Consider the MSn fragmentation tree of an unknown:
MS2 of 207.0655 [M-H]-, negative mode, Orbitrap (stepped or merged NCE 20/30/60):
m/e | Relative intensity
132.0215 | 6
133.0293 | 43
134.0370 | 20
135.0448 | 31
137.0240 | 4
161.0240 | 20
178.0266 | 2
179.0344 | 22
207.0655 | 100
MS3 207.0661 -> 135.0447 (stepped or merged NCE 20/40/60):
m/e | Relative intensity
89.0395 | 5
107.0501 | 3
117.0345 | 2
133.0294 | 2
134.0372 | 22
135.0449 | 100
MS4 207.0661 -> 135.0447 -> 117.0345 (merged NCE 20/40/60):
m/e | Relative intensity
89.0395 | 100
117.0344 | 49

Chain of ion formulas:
C11H11O4- -(C3H4O2)-> C8H7O2- -(H2O)-> C8H5O-
Question: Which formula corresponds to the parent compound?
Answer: C11H12O4
Question: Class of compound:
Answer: Cinnamic acids and derivatives / Hydroxycinnamic acids and derivatives
Question: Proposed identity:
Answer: Ethyl caffeate
Question: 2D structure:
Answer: CCOC(=O)C=Cc1ccc(O)c(O)c1
